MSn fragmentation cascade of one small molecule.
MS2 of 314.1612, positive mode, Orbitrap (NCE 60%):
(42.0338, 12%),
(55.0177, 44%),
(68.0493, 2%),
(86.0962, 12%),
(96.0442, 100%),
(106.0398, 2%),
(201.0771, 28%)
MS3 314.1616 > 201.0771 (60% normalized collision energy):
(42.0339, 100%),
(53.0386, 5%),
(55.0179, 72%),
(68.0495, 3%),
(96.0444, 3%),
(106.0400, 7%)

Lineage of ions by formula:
C16H20N5O2+ -(C6H11NO)-> C10H9N4O+
ADDUCT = [M+H]+
FORMULA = C16H19N5O2
SMILES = C1(C)CCN(C(=O)Cc2c(C)nc(-c3ncccn3)[nH]c2=O)C1
